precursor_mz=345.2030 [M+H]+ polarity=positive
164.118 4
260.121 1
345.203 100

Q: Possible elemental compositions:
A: C17H32N2OS2 (+0.3 ppm), C17H24N6O2 (-1.0 ppm), C12H25ClN10 (+1.5 ppm); 18 CHNOPSFCl formulas within 5 ppm
Q: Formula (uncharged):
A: C17H24N6O2
Q: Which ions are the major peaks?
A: 164.118 C9H14N3+
Q: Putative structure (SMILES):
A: CCc1c(C)ncnc1N1CCN(c2cc(=O)n(C)c(=O)n2C)CC1
Q: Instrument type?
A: Orbitrap ID-X
Q: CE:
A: NCE 20
